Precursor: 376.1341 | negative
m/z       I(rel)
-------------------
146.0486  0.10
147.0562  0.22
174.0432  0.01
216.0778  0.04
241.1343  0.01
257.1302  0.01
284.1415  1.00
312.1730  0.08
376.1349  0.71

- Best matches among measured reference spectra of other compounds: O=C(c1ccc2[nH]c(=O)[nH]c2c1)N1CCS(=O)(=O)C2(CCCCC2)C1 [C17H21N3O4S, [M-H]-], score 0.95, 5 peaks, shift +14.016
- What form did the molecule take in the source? [M-H]-
- Formula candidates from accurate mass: C12H22F3N3O7 (+1.0 ppm), C18H23N3O4S (+1.2 ppm), C13H30Cl2N3O3P (+3.2 ppm), C14H16F5N7 (+7.0 ppm), C10H24FN5O7S (+8.8 ppm); 98 CHNOPSFCl formulas within 10 ppm
- Predicted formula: C18H23N3O4S
- Give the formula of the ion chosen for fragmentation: C18H22N3O4S-
- In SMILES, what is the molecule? Cn1c(=O)[nH]c2ccc(C(=O)N3CCS(=O)(=O)C4(CCCCC4)C3)cc21
- Instrument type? Bruker timsTOF Pro 2
- Which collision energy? 40 eV
- Collision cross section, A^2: 189.1
